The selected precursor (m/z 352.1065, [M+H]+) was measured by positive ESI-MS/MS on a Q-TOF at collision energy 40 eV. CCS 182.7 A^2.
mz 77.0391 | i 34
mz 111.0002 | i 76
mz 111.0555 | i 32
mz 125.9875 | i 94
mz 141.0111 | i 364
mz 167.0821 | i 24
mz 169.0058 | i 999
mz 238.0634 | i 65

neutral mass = 351.0986
candidate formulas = C16H18ClN3O4 (+1.8 ppm), C9H20F2N3O7P (-4.2 ppm), C22H13N3O2 (-4.4 ppm), C10H18F4N3O4P (+6.0 ppm); 96 CHNOPSFCl formulas within 10 ppm
formula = C16H18ClN3O4
fragments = 238.0634 C12H13ClNO2+, 169.0058 C8H6ClO2+, 141.0111 C7H6ClO+, 111.0555 C5H7N2O+, 111.0002 C6H4Cl+, 77.0391 C6H5+
diagnostic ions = 77.0391 = phenyl
smiles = COc1cc(Cl)cc(C(=O)NC2COCC2Oc2cnn(C)c2)c1
